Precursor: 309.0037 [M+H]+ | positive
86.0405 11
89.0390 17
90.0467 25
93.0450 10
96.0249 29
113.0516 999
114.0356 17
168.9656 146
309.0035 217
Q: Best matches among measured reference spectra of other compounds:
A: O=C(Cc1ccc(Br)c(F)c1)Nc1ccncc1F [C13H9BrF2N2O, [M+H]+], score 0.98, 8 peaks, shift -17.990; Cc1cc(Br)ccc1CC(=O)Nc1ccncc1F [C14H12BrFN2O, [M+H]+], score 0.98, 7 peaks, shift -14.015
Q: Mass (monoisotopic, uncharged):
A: 307.9961
Q: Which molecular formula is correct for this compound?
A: C13H10BrFN2O
Q: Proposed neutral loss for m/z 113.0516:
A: C8H5BrO
Q: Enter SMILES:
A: n1ccc(NC(=O)Cc2ccccc2Br)c(F)c1
Q: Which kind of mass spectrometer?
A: Bruker timsTOF Pro 2
Q: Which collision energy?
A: stepped 20/40/60 eV
Q: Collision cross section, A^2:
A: 158.8
